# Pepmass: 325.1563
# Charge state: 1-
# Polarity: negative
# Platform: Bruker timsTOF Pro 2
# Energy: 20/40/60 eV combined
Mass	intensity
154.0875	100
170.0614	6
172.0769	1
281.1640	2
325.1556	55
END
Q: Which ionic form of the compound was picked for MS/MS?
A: [M-H]-
Q: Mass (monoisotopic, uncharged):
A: 326.1630
Q: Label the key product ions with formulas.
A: 170.0614 C11H8NO-; 154.0875 C8H12NO2-
Q: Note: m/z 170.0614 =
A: C11H8NO-
Q: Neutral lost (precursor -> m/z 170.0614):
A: C8H13NO2
Q: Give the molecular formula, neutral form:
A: C19H22N2O3
Q: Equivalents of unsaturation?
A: 10
Q: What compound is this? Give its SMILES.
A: O=C(O)C1C2CCCC2CN1C(=O)CCc1ccc2[nH]ccc2c1
